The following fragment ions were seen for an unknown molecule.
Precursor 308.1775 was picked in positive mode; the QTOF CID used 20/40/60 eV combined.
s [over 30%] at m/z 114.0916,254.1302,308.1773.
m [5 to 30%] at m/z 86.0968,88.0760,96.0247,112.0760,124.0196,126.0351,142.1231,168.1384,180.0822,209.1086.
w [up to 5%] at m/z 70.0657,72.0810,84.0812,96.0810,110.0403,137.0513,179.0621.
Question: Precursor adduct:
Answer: [M+H]+
Question: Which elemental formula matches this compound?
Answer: C16H22FN3O2
Question: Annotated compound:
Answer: N-(cyclopropylmethyl)-5-fluoro-N-[(4-methylmorpholin-2-yl)methyl]pyridine-2-carboxamide
Question: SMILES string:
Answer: CN1CCOC(CN(CC2CC2)C(=O)c2ccc(F)cn2)C1
